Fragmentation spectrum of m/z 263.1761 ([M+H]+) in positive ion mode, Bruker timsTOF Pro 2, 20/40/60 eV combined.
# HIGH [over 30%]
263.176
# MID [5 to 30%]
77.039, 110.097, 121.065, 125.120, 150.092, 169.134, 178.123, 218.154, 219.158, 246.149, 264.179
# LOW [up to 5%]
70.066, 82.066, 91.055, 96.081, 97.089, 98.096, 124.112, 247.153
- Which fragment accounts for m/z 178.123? C11H16NO+
- Characteristic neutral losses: H3N (ammonia) to 246.149; CH3NO (formamide (or NH3 + CO)) to 218.154
- Are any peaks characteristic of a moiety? 77.039 = phenyl
- What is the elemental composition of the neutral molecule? C15H22N2O2
- Which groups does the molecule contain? amide, tertiary amine, benzene ring, piperidine
- Structural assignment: CC1CCC(C(N)=O)CN1CCOc1ccccc1
- Name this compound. 6-methyl-1-(2-phenoxyethyl)piperidine-3-carboxamide
